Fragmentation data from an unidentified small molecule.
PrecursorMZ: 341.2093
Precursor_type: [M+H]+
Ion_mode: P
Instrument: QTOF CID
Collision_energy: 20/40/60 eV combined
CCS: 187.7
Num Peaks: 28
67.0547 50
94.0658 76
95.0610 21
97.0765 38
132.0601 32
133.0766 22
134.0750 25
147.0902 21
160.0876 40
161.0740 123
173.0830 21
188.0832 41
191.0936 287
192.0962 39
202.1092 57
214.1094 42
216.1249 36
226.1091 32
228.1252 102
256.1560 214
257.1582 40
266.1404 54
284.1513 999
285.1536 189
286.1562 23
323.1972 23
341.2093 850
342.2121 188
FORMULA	C18H24N6O
SMILES	Cc1cc(C)n(-c2ccc(N3CCCC(C(=O)NC4CC4)C3)nn2)n1
